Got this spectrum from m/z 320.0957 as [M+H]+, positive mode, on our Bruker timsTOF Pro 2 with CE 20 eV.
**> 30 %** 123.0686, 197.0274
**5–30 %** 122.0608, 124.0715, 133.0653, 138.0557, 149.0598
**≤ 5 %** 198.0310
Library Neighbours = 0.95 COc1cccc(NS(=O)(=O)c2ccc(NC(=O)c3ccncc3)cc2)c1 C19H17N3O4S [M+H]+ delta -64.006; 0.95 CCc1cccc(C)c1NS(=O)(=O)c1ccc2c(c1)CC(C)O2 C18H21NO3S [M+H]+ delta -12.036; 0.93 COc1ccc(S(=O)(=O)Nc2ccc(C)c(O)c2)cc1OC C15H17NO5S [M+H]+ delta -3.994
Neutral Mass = 319.0878
Candidate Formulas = C16H17NO4S (+1.9 ppm), C9H11F6N5O (+5.2 ppm), C11H17F4NO3S (+5.9 ppm), C9H14FN7O3S (+6.7 ppm), C10H22ClNO6S (+8.7 ppm); 58 CHNOPSFCl formulas within 10 ppm
Formula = C16H17NO4S
Fragments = 197.0274 C9H9O3S+; 133.0653 C9H9O+; 123.0686 C7H9NO+; 122.0608 C7H8NO+
Smiles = CC1Cc2cc(S(=O)(=O)N(C)c3cccc(O)c3)ccc2O1
Name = N-(3-hydroxyphenyl)-N,2-dimethyl-2,3-dihydro-1-benzofuran-5-sulfonamide
